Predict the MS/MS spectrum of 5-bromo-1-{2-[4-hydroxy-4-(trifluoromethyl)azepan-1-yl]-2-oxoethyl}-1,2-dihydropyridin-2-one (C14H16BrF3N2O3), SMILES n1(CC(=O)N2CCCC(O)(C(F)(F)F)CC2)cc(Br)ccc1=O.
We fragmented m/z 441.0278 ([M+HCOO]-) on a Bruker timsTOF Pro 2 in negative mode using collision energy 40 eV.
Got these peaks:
[78.918:871]
[171.941:205]
[185.955:999]
[325.017:171]
Collision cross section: 183.7
